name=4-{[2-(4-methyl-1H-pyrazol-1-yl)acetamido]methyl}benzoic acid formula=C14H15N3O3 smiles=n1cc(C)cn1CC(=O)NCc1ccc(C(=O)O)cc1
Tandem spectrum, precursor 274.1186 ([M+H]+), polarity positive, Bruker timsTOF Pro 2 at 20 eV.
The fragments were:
{95.0608=7; 107.0491=4; 135.0445=100; 185.1079=4; 199.0865=10; 217.0969=3; 229.0973=18; 256.1082=19; 274.1188=58}
